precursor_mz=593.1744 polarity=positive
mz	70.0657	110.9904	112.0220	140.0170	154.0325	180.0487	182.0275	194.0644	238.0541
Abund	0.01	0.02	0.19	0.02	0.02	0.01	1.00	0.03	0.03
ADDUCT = [2M+H]+
FORMULA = C13H16N2O4S
FRAGMENTS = 182.0275 C8H8NO2S+, 112.0220 C5H6NS+
SMILES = CC(=O)NCc1ccc(C(=O)N2CCCC2C(=O)O)s1
INSTRUMENT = Bruker timsTOF Pro 2
COLLISION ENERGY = 60 eV
CCS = 228.0
